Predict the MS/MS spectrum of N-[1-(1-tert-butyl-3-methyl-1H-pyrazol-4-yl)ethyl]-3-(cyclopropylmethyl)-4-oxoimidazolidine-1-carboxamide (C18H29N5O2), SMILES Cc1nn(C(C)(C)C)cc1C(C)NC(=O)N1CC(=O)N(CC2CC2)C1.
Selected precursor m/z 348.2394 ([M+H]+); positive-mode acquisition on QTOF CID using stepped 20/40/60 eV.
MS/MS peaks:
strong (>30%): 109.077 [C6H9N2+] 141.103 [C7H13N2O+] 292.177 [C14H22N5O2+]
medium (5-30%): 83.061 [C4H7N2+] 84.081 [C5H10N+] 152.083 [C7H10N3O+] 210.124 [C10H16N3O2+] 348.241 [C18H30N5O2+]
Collision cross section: 196.6
